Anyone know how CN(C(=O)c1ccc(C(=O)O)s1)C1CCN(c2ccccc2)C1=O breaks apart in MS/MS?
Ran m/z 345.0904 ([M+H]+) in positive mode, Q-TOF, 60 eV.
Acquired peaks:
154.9802 100 C6H3O3S+
110.9900 96 C5H3OS+
82.9950 22 C4H3S+
106.0654 19 C7H8N+
77.0388 4 C6H5+
Ion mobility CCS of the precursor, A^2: 181.8
